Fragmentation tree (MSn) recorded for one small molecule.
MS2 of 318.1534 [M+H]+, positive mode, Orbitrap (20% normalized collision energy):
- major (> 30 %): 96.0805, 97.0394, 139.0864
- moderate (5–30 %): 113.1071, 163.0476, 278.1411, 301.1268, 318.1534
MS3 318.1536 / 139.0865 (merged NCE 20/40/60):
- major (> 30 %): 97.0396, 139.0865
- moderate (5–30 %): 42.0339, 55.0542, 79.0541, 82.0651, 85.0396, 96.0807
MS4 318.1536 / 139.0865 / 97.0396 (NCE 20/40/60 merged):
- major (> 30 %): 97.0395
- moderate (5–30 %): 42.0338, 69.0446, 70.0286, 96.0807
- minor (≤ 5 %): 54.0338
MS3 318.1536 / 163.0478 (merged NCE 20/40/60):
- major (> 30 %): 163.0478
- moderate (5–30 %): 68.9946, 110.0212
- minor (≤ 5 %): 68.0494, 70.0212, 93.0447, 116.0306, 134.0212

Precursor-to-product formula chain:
C13H19F3N5O+, minus C6H8F3N3 gives C7H11N2O+, minus C3H6 gives C4H5N2O+
C13H19F3N5O+, minus C7H13N3O gives C6H6F3N2+
Q: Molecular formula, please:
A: C13H18F3N5O
Q: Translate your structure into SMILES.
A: Cn1nc(C(F)(F)F)cc1CNC(=O)N1CC2CCC2(N)C1
